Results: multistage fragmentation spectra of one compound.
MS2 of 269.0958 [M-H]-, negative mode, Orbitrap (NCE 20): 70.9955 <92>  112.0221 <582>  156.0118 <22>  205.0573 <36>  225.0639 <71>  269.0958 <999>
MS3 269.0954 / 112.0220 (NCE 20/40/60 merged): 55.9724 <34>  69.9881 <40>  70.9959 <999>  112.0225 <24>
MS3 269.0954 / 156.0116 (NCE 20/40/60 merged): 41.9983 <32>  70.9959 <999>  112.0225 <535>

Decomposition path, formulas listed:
C12H17N2O3S-, minus C7H11NO3 gives C5H6NS-
Q: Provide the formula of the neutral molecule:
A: C12H18N2O3S
Q: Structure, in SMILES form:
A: Cc1nc(C)c(C(=O)NC(C)(C(=O)O)C(C)C)s1
Q: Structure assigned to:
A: 2-[(2,4-dimethyl-1,3-thiazol-5-yl)formamido]-2,3-dimethylbutanoic acid
